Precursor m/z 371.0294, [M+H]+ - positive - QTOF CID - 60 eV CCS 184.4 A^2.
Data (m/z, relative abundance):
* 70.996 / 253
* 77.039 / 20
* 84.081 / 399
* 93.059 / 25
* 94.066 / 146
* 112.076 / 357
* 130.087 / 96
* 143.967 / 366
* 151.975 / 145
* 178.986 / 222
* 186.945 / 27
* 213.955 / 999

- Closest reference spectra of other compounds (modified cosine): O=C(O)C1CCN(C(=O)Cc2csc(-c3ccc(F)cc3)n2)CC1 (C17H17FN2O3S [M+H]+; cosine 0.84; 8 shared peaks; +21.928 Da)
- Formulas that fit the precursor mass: C8H21Cl2N4O2PS2 (+0.2 ppm), C15H15ClN2O3S2 (+2.3 ppm), C14H15N2O4PS2 (+2.8 ppm); 198 CHNOPSFCl formulas within 10 ppm
- What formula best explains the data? C15H15ClN2O3S2
- Diagnostic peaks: 84.081 = tetrahydropyridinium (piperidine type)
- Write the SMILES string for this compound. O=C(O)C1CCN(C(=O)Cc2csc(-c3ccc(Cl)s3)n2)CC1
